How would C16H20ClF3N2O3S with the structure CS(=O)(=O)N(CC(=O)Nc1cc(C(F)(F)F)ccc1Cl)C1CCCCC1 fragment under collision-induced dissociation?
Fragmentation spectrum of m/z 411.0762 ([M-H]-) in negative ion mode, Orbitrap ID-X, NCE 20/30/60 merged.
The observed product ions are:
60.975 5 CHOS-
63.962 9 O2S-
78.985 15 CH3O2S-
152.108 3
158.021 8
193.998 35 C7H4ClF3N-
216.069 50 C9H14NO3S-
331.083 3 C15H15ClF3N2O-
333.098 100 C15H17ClF3N2O-
411.076 54 C16H19ClF3N2O3S-
